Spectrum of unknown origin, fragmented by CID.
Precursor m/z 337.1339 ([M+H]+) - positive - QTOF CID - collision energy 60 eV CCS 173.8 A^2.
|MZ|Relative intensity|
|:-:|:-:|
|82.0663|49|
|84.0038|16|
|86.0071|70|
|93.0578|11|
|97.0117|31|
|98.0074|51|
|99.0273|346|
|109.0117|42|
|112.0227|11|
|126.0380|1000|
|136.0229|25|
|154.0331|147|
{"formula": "C15H20N4O3S", "rdbe": "8", "groups": "amide; methoxy; pyrrolidine; thiazole", "smiles": "COC1CC(c2nc(C)no2)N(C(=O)c2ncsc2C(C)C)C1"}
